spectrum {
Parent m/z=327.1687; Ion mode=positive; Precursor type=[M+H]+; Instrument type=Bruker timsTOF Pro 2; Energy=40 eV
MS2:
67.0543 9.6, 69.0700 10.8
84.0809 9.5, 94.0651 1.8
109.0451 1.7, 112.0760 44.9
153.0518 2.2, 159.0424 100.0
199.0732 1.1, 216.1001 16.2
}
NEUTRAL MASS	326.1606
PRECURSOR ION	C17H22F3N2O+
FRAGMENTS	216.1001 C11H13F3N+; 159.0424 C8H6F3+; 112.0760 C6H10NO+; 69.0700 C5H9+; 67.0543 C5H7+
FORMULA	C17H21F3N2O
RDBE	7
GROUPS	amide; primary amine; benzene ring; trifluoromethyl
SMILES	NC1CCC(C(=O)N(Cc2ccc(C(F)(F)F)cc2)C2CC2)C1
